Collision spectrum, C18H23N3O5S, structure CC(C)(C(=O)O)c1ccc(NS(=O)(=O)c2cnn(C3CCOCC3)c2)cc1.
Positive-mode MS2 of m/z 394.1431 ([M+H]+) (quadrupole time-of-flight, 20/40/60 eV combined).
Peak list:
- S [over 30%]: 134.0967 264.0805 348.1382 394.1434
- M [5 to 30%]: 85.0653 130.9916 132.0813 133.0891 179.0947
- W [up to 5%]: 67.0548 93.0581 106.0656 188.1436 196.0431 215.0490 310.0854
CCS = 188.1
